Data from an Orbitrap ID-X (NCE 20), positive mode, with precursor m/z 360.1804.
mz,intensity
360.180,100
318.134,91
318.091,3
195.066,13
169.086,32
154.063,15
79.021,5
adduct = [M+H]+
formula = C20H25NO5
fragments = 318.134 C17H20NO5+, 169.086 C9H13O3+, 154.063 C8H10O3+
neutral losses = C3H6 (propene) to 318.134
smiles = O(C)c1c(OC)cc(C(=O)Nc2cc(C)c(O)cc2C(C)C)cc1OC
